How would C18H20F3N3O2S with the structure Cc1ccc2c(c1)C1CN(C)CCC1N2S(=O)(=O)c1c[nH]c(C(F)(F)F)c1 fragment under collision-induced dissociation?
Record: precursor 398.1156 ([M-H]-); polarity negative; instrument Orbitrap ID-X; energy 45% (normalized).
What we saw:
196.9766 (100, C5H2F3NO2S-), 133.0143 (87), 149.0093 (36), 68.0138 (3), 41.9981 (2)
